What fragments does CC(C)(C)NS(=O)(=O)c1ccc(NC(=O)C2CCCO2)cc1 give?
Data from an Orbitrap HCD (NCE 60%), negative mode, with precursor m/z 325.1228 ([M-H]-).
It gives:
+++, 30-100% at m/z 189.0792 [C11H11NO2-],122.0244,92.0502 [C6H6N-],181.9913 [C7H4NO3S-],190.0870 [C11H12NO2-].
++, 5-30% at m/z 67.0185 [C4H3O-],134.0246,197.0023 [C7H5N2O3S-],205.0739,325.1228 [C15H21N2O4S-],150.0194,227.0856 [C10H15N2O2S-],118.0295 [C7H4NO-],192.0658,135.0355 [C4H9NO2S-].
+, 0-5% at m/z 123.0322,160.0767 [C10H10NO-],172.0771 [C11H10NO-],96.0452 [C5H6NO-],155.0048 [C6H5NO2S-].
